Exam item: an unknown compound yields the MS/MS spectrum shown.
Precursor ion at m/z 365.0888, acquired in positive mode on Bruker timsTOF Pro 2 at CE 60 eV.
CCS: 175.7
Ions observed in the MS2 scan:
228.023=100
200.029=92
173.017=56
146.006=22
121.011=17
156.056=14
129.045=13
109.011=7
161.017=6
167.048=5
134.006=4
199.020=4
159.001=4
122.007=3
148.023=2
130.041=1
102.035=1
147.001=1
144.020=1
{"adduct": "[M+H]+", "formula": "C16H14F2N4O2S", "smiles": "O=C(c1cnn2c(-c3cccs3)ccnc12)N1CCOC(C(F)F)C1"}
